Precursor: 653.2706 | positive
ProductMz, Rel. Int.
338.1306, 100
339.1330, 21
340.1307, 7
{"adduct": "[2M+Na]+", "formula": "C17H21N3OS", "instrument": "Bruker timsTOF Pro 2", "collision_energy": "20 eV", "ccs": "251.2"}
